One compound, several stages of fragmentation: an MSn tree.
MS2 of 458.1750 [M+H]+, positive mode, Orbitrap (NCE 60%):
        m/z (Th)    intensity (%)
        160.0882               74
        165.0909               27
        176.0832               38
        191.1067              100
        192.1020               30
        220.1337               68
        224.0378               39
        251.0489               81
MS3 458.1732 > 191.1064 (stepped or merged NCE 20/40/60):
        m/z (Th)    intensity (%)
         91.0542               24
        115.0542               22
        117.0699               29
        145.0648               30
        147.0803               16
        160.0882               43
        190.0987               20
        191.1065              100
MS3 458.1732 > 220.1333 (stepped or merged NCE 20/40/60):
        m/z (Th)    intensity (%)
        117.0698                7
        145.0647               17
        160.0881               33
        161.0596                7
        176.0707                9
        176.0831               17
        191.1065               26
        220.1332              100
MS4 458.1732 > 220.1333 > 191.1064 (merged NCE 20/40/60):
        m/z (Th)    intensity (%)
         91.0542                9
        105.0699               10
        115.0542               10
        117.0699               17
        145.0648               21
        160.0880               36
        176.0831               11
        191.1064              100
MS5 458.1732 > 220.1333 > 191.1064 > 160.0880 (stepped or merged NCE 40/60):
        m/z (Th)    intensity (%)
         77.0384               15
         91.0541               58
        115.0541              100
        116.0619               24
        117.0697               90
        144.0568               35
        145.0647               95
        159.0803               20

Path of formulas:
C23H28N3O5S+ -(C11H13N3O3S)-> C12H15O2+
C23H28N3O5S+ -(C10H10N2O3S)-> C13H18NO2+ -(CH3N)-> C12H15O2+ -(CH3O)-> C11H12O+
Formula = C23H27N3O5S
Smiles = CCOC(=O)c1sc2nc(CN3CCc4cc(OC)c(OC)cc4C3C)[nH]c(=O)c2c1C
